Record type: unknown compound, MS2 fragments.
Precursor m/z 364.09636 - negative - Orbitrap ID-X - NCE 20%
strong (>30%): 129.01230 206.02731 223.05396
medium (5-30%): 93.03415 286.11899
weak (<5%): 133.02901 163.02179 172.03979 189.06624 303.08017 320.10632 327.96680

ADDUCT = [M-H]-
FORMULA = C16H19N3O5S
CLASS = Lactams / Beta lactams
SMILES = CC1(C)SC2C(NC(=O)C(N)c3ccc(O)cc3)C(=O)N2C1C(=O)O
NAME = amoxicillin
